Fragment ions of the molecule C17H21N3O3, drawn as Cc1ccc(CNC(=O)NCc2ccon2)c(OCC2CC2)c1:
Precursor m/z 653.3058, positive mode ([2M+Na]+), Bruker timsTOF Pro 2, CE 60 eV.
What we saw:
> 30 %: m/z 338.1480 [C17H21N3NaO3+]
5–30 %: m/z 214.1208 [C12H17NNaO+]
≤ 5 %: m/z 158.0578 [C8H9NNaO+],175.1101,284.1033 [C15H14N3O3+]
Collision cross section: 257.4
